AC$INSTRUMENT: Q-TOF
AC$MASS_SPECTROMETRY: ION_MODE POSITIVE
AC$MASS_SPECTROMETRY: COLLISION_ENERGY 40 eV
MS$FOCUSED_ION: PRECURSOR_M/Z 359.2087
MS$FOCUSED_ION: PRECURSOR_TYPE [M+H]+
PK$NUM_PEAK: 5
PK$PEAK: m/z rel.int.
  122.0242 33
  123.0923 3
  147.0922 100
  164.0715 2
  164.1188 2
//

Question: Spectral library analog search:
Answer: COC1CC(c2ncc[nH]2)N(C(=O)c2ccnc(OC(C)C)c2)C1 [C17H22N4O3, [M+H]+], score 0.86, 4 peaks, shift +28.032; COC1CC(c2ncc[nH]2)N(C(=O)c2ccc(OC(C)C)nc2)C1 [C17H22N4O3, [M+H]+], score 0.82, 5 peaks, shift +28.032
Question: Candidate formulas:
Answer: C13H32Cl2N6O (-0.1 ppm), C19H26N4O3 (+2.6 ppm), C10H31N8O2PS (-3.9 ppm), C17H25F3N4O (+9.4 ppm); 43 CHNOPSFCl formulas within 10 ppm
Question: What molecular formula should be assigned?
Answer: C19H26N4O3
Question: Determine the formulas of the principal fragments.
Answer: 147.0922 C9H11N2+; 123.0923 C7H11N2+; 122.0242 C6H4NO2+
Question: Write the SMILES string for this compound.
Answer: COC1CC(c2nc(C)c(C)[nH]2)N(C(=O)c2ccc(OC(C)C)nc2)C1
